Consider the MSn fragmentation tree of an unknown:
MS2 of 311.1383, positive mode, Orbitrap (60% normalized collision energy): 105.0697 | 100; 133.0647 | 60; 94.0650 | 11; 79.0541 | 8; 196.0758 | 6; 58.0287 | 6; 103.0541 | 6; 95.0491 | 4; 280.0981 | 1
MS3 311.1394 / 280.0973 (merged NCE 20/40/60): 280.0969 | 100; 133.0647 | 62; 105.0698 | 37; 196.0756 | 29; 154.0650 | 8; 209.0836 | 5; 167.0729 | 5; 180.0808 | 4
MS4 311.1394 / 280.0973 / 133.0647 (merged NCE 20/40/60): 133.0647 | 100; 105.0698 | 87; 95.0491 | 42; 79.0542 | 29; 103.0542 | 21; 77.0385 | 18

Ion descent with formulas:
C18H19N2O3+, minus CH5N gives C17H14NO3+, minus C8H5NO2 gives C9H9O+
ADDUCT: [M+H]+
FORMULA: C18H18N2O3
SMILES: CNC(=O)c1cccc(NC(=O)C2CCOc3ccccc32)c1
